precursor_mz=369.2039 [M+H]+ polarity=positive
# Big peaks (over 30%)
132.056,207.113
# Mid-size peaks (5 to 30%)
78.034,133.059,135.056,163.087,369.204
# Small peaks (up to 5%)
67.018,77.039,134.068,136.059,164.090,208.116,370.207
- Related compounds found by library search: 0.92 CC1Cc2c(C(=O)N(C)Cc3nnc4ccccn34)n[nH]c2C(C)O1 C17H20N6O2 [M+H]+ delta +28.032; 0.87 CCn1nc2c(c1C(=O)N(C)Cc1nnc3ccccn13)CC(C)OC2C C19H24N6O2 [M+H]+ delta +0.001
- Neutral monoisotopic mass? 368.1961
- Formulas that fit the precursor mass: C19H24N6O2 (+1.5 ppm), C18H28F4O3 (-2.3 ppm), C15H32N2O6S (-4.0 ppm); 54 CHNOPSFCl formulas within 10 ppm
- Top-ranked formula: C19H24N6O2
- Assign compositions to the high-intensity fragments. 207.113 C11H15N2O2+; 163.087 C9H11N2O+; 135.056 C7H7N2O+; 132.056 C7H6N3+; 78.034 C5H4N+
- Translate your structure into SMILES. CCn1nc(C(=O)N(C)Cc2nnc3ccccn23)c2c1C(C)OC(C)C2
- Instrument: Bruker timsTOF Pro 2
- Which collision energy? stepped 20/40/60 eV
- Collision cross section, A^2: 195.1
